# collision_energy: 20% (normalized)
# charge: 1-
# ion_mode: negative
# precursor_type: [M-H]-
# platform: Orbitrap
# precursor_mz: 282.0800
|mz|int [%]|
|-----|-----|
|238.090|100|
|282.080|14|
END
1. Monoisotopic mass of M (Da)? 283.0878
2. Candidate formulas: C11H19F2NOS2 (-1.2 ppm), C13H17NO4S (-2.0 ppm), C12H15FN3O2P (-4.6 ppm); 11 CHNOPSFCl formulas within 5 ppm
3. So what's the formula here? C13H17NO4S
4. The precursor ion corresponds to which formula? C13H16NO4S-
5. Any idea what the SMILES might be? c1cc(C)ccc1S(=O)(=O)N1CCCC(C(=O)O)C1
